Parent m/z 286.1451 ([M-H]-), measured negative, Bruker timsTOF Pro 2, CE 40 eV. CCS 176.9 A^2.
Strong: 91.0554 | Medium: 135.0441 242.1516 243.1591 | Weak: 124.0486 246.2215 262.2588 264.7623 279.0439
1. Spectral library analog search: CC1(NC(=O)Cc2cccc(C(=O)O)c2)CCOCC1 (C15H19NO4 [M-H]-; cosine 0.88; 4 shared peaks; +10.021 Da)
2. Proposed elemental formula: C17H21NO3
3. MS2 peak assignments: 135.0441 C8H7O2-; 91.0554 C7H7-
4. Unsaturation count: 8
5. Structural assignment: O=C(Cc1cccc(C(=O)O)c1)NCC12CCC(CC1)C2
